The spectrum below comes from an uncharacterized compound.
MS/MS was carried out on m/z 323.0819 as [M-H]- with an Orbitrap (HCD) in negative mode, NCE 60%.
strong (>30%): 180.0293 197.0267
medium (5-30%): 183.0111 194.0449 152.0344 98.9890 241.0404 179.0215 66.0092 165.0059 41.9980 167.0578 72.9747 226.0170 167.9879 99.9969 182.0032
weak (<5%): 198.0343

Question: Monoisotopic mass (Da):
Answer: 324.0892
Question: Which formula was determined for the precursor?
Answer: C13H15N4O4S-
Question: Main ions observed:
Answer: 99.9969 C2H2N3S-, 98.9890 C2HN3S-, 72.9747 C2HOS-, 66.0092 C2N3-, 41.9980 CNO-
Question: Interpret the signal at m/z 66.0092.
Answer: C2N3-
Question: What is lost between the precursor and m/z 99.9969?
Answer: C11H13NO4
Question: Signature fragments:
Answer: 41.9980 = cyanate
Question: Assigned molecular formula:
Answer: C13H16N4O4S
Question: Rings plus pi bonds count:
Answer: 8
Question: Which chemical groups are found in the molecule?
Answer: amide; methoxy; thioether; benzene ring
Question: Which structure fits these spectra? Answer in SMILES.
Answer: COc1cc(NC(=O)CSc2cn[nH]n2)cc(OC)c1OC
